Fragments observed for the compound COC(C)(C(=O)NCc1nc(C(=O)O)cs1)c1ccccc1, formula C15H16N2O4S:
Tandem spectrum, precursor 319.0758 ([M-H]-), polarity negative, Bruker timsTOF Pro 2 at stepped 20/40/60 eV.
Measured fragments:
[
275.087  100 = C14H15N2O2S-
234.059  29
202.034  48
189.048  5
140.004  5
112.011  10 = C4H4N2S-
71.992  9
]
